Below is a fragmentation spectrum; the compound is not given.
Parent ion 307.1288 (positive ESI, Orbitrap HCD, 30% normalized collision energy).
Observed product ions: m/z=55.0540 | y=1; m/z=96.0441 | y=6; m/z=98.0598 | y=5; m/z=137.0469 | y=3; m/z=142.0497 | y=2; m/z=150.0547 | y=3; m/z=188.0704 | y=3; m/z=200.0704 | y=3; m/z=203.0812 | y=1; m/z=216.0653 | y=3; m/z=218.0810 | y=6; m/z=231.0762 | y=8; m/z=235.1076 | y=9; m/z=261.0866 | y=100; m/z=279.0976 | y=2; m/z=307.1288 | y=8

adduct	[M+H]+
formula	C15H18N2O5
smiles	CCOC(=O)NCC1CC(=O)N(c2ccc3c(c2)OCO3)C1
